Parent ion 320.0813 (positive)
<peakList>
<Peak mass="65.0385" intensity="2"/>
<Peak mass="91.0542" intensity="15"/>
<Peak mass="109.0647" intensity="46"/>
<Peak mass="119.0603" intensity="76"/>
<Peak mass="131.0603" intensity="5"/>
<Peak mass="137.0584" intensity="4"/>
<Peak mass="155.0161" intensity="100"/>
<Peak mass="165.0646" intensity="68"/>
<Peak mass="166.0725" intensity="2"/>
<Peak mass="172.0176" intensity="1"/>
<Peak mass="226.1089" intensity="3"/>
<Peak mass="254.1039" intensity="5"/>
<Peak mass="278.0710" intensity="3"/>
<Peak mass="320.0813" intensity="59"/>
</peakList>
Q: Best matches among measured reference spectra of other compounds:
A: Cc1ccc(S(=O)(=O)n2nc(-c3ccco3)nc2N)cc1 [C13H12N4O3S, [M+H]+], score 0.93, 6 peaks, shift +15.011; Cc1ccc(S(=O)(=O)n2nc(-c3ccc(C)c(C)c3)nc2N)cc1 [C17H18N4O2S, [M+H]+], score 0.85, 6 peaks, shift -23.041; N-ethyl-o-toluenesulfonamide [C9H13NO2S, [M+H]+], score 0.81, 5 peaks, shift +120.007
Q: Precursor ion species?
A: [M+H]+
Q: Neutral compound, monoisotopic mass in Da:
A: 319.0739
Q: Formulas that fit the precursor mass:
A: C13H13N5O3S (+0.4 ppm), C10H14FN5O4S (-3.2 ppm), C8H13F4N5O2S (+4.4 ppm); 34 CHNOPSFCl formulas within 5 ppm
Q: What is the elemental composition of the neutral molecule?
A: C13H13N5O3S
Q: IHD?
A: 10
Q: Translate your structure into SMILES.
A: Cc1ccc(S(=O)(=O)Nc2nc3nc(C)cc(=O)n3[nH]2)cc1
Q: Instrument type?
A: Orbitrap ID-X
Q: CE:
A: 30% (normalized)
